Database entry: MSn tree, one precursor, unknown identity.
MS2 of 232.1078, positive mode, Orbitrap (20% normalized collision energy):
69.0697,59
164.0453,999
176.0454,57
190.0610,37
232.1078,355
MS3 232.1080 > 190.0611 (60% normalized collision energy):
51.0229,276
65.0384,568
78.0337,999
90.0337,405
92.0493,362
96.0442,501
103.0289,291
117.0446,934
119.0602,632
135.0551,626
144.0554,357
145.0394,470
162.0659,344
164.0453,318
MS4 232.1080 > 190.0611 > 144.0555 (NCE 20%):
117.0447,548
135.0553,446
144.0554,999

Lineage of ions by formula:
C12H14N3O2+ -(C3H6)-> C9H8N3O2+ -(CH2O2)-> C8H6N3+
Adduct	[M+H]+
Formula	C12H13N3O2
Smiles	CC(C1CC1)n1ncc2cc(C(=O)O)cnc21
Name	1-(1-cyclopropylethyl)-1H-pyrazolo[3,4-b]pyridine-5-carboxylic acid
